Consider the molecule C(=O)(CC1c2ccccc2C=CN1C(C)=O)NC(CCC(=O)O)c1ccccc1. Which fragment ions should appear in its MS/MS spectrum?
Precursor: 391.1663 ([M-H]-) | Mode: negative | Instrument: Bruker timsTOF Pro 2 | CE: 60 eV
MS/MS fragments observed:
(77.0406, 67%) (C6H5-), (104.0497, 74%) (C7H6N-), (115.0549, 31%) (C9H7-), (142.0654, 48%) (C10H8N-), (143.0506, 71%) (C10H7O-), (144.0810, 24%) (C10H10N-), (160.0761, 76%) (C10H10NO-), (178.0874, 100%) (C10H12NO2-)
CCS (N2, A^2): 194.9
